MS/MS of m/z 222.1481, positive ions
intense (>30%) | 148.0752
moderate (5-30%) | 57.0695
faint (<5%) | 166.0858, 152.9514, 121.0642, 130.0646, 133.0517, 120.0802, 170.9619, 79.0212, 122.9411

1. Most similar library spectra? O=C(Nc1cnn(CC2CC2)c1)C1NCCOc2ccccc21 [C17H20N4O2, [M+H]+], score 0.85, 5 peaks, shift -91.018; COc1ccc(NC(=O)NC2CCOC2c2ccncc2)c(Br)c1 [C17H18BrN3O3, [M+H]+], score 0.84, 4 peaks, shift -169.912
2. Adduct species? [M+H-H2O]+
3. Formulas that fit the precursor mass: C8H22ClN5O (+0.4 ppm), C11H23F2NS (-2.3 ppm), C13H21NO3 (-3.2 ppm), C6H18FN7O2 (+3.3 ppm); 5 CHNOPSFCl formulas within 5 ppm
4. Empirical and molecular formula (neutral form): C13H21NO3
5. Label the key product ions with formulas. 166.0858 C9H12NO2+; 148.0752 C9H10NO+; 130.0646 C9H8N+; 121.0642 C8H9O+; 57.0695 C4H9+
6. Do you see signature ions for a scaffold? 57.0695 = butyl cation
7. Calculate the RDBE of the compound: 4
8. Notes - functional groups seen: phenol, alcohol, secondary amine, benzene ring
9. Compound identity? Salbutamol
10. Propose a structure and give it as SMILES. CC(C)(C)NCC(O)c1ccc(O)c(CO)c1
11. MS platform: Orbitrap ID-X
12. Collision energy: NCE 30
